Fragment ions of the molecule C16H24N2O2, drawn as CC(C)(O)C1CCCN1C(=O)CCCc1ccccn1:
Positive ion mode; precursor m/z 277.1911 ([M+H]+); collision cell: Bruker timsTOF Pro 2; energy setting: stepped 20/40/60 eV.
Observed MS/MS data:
**SMALL (≤ 5 %)** 78.0346 [C5H4N+]
**MEDIUM (5–30 %)** 92.0504 [C6H6N+]	112.1129 [C7H14N+]	259.1808 [C16H23N2O+]	277.1909 [C16H25N2O2+]
**LARGE (> 30 %)** 120.0816 [C8H10N+]	148.0766 [C9H10NO+]
